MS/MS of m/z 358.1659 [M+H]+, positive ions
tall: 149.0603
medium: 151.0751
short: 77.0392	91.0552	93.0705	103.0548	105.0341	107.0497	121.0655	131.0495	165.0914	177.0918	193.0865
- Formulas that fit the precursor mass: C20H23NO5 (+2.8 ppm), C11H28N5O4PS (-3.7 ppm), C18H20FN5O2 (-4.1 ppm), C13H26ClF2N5S (+5.8 ppm), C14H28ClNO7 (+8.9 ppm); 54 CHNOPSFCl formulas within 10 ppm
- Write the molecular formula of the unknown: C20H23NO5
- Which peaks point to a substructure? 91.0552 = benzyl/tropylium; 77.0392 = phenyl
- What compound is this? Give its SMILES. COc1cc(CCC(=O)NCc2ccc3c(c2)OCCO3)cc(OC)c1
- Which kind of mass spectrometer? Bruker timsTOF Pro 2
- Which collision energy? 40 eV
